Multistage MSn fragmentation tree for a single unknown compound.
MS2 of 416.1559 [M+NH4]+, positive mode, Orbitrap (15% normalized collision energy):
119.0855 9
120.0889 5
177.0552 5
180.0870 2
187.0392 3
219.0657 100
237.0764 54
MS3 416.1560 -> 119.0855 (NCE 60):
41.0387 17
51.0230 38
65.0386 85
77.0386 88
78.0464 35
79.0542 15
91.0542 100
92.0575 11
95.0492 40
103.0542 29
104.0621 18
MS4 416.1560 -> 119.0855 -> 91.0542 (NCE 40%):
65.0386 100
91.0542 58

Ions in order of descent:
C18H26NO10+ -(C9H15NO10)-> C9H11+ -(C2H4)-> C7H7+
formula: C18H22O10
class: Organic oxygen compounds > Organooxygen compounds > Carbohydrates and carbohydrate conjugates
name: Cnidioside B
smiles: COc1c(OC2OC(CO)C(O)C(O)C2O)c(CCC(=O)O)cc2ccoc12
